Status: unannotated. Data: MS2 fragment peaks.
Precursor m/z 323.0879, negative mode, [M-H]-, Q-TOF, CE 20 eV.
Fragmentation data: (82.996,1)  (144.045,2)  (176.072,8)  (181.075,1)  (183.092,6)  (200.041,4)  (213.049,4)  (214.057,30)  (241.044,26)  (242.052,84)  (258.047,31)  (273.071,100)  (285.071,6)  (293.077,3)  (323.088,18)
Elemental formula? C15H17FN2O3S
Structure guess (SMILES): CC(OC)(C(=O)Nc1nc(CCO)cs1)c1ccccc1F
